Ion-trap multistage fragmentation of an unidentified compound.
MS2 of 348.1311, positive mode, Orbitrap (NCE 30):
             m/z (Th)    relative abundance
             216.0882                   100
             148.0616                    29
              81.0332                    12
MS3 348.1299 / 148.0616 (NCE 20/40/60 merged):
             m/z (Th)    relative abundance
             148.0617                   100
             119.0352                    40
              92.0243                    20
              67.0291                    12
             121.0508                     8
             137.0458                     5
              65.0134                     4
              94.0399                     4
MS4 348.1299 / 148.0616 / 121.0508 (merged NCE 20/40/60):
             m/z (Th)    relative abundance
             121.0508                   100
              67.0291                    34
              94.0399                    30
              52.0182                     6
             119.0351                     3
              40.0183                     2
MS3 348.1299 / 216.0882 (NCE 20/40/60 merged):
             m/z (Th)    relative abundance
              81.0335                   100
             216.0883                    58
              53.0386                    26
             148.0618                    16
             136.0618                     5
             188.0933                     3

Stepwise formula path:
C15H18N5O5+, minus C9H12O5 gives C6H6N5+, minus CHN gives C5H5N4+
C15H18N5O5+, minus C5H8O4 gives C10H10N5O+
Adduct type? [M+H]+. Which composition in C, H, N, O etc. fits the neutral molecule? C15H17N5O5. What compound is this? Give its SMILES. n1(C2OC(CO)C(O)C2O)cnc2c(NCc3ccco3)ncnc21. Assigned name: Kinetin riboside.
